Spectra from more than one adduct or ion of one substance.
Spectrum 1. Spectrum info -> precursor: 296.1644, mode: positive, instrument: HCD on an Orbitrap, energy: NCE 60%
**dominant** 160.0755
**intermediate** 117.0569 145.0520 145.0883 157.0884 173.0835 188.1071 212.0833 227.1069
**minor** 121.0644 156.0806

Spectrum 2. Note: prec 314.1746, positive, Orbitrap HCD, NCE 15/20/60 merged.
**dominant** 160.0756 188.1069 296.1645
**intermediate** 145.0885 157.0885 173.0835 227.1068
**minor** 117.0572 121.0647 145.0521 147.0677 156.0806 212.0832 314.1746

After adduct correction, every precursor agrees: 313.1677 from 296.1644 as [M+H-H2O]+; 313.1673 from 314.1746 as [M+H]+.
1. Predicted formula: C19H23NO3
2. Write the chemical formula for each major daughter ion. from the [M+H]+ precursor, 296.1645 C19H22NO2+, 188.1069 C12H14NO+, 173.0835 C11H11NO+, 160.0756 C10H10NO+, 157.0885 C11H11N+
3. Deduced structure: COc1ccc(C(O)(c2ccc(OC)cc2)C2CCCN2)cc1
